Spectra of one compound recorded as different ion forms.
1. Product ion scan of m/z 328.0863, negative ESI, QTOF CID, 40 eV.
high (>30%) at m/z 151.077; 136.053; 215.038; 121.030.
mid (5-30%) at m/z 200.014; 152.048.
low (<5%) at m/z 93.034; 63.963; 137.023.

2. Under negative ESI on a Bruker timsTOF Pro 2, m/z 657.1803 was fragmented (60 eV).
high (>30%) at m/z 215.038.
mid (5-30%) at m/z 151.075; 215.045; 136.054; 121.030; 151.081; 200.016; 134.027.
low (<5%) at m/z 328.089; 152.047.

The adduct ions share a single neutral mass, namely 329.0936 from 328.0863 as [M-H]-; 329.0938 from 657.1803 as [2M-H]-.
Which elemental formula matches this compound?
C14H19NO6S
Fragment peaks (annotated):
from the [M-H]- precursor, 215.038 C9H11O4S-, 151.077 C9H11O2-, 136.053 C8H8O2-
What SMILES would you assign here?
COc1cc(C)c(S(=O)(=O)N2CCCC2C(=O)O)cc1OC
